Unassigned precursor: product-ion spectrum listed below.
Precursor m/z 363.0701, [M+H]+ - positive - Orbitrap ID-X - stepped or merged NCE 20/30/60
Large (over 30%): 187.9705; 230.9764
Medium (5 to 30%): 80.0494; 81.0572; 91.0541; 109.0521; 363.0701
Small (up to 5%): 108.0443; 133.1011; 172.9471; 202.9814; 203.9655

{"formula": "C17H19BrN2O2", "groups": "amide, benzene ring, pyridine, aryl bromide", "smiles": "CCC(C)(NC(=O)c1cc(=O)n(C)cc1Br)c1ccccc1"}
